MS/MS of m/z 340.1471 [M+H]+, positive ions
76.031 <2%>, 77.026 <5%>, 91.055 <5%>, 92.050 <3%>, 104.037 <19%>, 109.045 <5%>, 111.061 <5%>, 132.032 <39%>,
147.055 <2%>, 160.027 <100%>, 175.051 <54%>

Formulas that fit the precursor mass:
C9H19F2N9OS (-0.9 ppm), C16H19F2N3O3 (+1.1 ppm), C16H22ClF4N (+6.3 ppm), C14H21N5O3S (+9.8 ppm); 50 CHNOPSFCl formulas within 10 ppm
Formula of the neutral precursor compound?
C16H19F2N3O3
Top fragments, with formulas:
175.051 C9H7N2O2+; 160.027 C8H4N2O2+; 132.032 C7H4N2O+; 109.045 C7H6F+; 104.037 C6H4N2+
Unsaturation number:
8
SMILES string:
COc1cccn2ncc(C(=O)NCC3(O)CCC(F)(F)CC3)c12
Give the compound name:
N-[(4,4-difluoro-1-hydroxycyclohexyl)methyl]-4-methoxypyrazolo[1,5-a]pyridine-3-carboxamide
Instrument:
Bruker timsTOF Pro 2
Energy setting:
60 eV
Collision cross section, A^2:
177.7
